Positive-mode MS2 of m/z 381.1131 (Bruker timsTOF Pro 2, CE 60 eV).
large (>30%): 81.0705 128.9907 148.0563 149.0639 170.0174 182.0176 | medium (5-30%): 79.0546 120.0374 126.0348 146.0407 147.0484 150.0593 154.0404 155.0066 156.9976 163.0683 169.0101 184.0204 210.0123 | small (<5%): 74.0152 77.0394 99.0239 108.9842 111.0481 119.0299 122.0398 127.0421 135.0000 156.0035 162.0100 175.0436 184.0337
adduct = [M+H]+
fragments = 128.9907 C6H3ClF+, 81.0705 C6H9+, 79.0546 C6H7+
formula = C17H18ClFN4O3
rdbe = 10
name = 4-[1-(3-chloro-4-fluorophenyl)-5-methyl-1H-1,2,3-triazole-4-amido]cyclohexane-1-carboxylic acid
smiles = Cc1c(C(=O)NC2CCC(C(=O)O)CC2)nnn1-c1ccc(F)c(Cl)c1
